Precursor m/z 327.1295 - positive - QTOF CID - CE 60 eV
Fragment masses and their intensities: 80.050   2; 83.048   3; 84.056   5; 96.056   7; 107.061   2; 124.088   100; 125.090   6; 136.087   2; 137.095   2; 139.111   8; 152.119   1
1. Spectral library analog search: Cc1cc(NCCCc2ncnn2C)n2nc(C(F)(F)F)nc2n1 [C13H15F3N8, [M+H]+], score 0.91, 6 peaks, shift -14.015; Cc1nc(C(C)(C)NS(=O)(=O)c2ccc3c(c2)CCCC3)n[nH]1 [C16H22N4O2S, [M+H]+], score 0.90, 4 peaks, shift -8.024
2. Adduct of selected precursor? [M+H]+
3. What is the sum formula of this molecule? C14H19FN4O2S
4. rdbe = 7
5. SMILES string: n1(CC)nc(C(C)(C)C)cc1NS(=O)(=O)c1cncc(F)c1
6. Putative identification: N-(3-tert-butyl-1-ethyl-1H-pyrazol-5-yl)-5-fluoropyridine-3-sulfonamide
